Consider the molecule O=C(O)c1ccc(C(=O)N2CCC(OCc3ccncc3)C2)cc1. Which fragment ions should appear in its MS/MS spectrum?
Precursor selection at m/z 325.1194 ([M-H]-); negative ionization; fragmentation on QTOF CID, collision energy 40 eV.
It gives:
76.032 5
77.039 3
78.035 100
90.035 25
92.051 5
108.045 18
120.045 7
133.053 13
134.061 13
161.048 23
162.056 51
168.082 3
170.061 6
171.068 12
225.103 3
253.099 3
CCS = 190.7
